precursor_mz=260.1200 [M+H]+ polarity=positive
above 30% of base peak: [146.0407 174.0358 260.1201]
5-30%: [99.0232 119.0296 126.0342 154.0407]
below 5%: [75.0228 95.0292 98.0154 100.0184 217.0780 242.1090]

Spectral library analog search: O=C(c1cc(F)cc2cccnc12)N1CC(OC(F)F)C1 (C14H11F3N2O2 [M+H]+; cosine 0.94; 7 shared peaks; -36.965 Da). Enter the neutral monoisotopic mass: 259.1121. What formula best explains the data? C14H14FN3O. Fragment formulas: 217.0780 C12H10FN2O+; 174.0358 C10H5FNO+; 146.0407 C9H5FN+; 126.0342 C9H4N+. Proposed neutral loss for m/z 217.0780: C2H5N. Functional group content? amide; secondary amine; benzene ring; pyridine; piperazine; aryl fluoride. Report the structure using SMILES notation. O=C(c1cc(F)cc2cccnc12)N1CCNCC1. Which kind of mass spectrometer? Bruker timsTOF Pro 2. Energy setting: 20/40/60 eV combined. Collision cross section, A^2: 154.9.
